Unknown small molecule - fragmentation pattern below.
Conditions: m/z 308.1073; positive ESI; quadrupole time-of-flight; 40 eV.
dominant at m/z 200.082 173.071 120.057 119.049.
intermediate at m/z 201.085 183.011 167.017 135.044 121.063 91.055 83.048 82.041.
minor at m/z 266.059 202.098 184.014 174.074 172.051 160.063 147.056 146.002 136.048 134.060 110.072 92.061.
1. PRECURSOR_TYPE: [M+H]+
2. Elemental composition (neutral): C14H17N3O3S
3. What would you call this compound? N-[1-(propan-2-yl)-1H-pyrazol-5-yl]-2,3-dihydro-1-benzofuran-5-sulfonamide
4. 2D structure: CC(C)n1nccc1NS(=O)(=O)c1ccc2c(c1)CCO2
